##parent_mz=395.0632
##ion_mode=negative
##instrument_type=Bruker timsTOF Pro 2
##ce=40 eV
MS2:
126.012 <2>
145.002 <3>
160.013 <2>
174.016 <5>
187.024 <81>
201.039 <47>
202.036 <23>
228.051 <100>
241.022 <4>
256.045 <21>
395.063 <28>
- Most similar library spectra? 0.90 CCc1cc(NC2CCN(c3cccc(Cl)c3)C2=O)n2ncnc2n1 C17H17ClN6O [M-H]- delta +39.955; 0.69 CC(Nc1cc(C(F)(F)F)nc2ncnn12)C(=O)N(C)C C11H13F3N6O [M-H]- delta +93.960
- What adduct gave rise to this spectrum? [M-H]-
- Mass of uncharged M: 396.0713
- Proposed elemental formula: C16H12ClF3N6O
- Note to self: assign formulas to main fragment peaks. 228.051 C8H5F3N5-; 201.039 C7H4F3N4-; 187.024 C6H2F3N4-
- Can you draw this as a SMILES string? O=C1C(Nc2cc(C(F)(F)F)nc3ncnn23)CCN1c1ccc(Cl)cc1
